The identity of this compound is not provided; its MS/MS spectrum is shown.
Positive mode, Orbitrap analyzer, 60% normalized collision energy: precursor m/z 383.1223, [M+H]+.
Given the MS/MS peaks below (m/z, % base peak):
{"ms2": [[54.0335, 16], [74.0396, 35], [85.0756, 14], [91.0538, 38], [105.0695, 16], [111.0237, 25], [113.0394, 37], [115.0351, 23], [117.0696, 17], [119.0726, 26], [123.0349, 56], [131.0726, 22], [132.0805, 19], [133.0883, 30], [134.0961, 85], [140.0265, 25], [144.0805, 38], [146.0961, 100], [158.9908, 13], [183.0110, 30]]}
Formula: C18H20F2N2O3S
Smiles: CN1CCN(S(=O)(=O)c2ccccc2OC(F)F)C(c2ccccc2)C1
